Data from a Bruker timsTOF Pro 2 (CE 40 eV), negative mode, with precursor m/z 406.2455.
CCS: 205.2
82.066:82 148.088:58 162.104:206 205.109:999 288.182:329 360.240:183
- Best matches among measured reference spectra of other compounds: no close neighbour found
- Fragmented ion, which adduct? [M+HCOO]-
- So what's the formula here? C19H31N5O2
- SMILES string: O(C1CCC1)C1CCCN(C(=O)NC2CCc3nnc(C(C)C)n3C2)C1
